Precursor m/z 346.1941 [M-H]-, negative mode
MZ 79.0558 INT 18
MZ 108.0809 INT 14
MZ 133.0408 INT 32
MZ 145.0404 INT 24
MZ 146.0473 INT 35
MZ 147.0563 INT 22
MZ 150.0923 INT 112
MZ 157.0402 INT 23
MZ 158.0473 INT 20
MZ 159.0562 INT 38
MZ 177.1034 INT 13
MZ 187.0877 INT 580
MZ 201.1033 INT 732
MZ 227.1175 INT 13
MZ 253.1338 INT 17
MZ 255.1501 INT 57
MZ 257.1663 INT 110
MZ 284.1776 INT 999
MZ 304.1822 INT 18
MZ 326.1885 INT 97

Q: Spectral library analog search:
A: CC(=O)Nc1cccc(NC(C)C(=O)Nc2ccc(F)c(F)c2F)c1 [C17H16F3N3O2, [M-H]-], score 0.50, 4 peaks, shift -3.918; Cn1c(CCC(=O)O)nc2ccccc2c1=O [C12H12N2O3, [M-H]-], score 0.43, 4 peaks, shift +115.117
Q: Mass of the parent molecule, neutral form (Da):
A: 347.2009
Q: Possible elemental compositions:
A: C19H26FN3O2 (+1.4 ppm), C16H30ClF4N (+3.1 ppm), C9H27F2N9OS (-3.9 ppm), C15H22FN9 (+9.1 ppm), C16H27F6N (-9.8 ppm); 28 CHNOPSFCl formulas within 10 ppm
Q: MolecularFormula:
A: C19H26FN3O2
Q: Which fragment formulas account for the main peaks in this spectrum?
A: 326.1885 C19H24N3O2-; 257.1663 C16H21N2O-; 201.1033 C12H13N2O-; 187.0877 C11H11N2O-; 150.0923 C9H12NO-
Q: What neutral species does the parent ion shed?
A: FH (hydrogen fluoride) to 326.1885
Q: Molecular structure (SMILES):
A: CC(=O)N1CCCCC1CC(=O)Nc1c(F)cccc1N1CCCC1
Q: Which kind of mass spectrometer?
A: Bruker timsTOF Pro 2
Q: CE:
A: 40 eV
Q: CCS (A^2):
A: 186.5
